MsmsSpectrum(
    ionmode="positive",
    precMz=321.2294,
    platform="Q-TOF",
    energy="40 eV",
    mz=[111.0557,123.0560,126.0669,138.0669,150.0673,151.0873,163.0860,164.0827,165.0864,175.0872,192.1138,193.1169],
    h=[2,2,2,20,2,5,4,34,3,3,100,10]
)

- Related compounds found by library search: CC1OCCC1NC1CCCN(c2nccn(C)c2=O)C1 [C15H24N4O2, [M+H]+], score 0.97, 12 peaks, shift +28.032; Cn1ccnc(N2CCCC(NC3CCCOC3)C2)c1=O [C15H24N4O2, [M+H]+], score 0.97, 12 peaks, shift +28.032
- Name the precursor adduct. [M+H]+
- Determine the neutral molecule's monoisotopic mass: 320.2212
- Which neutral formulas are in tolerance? C17H28N4O2 (+2.8 ppm), C16H33ClN2O2 (-2.9 ppm), C16H32O6 (+7.0 ppm), C10H25FN10O (+7.6 ppm), C12H26F2N8 (-8.5 ppm); 12 CHNOPSFCl formulas within 10 ppm
- Proposed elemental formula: C17H28N4O2
- Which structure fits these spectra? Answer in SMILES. CC1CC(NC2CCCN(c3nccn(C)c3=O)C2)CC(C)O1
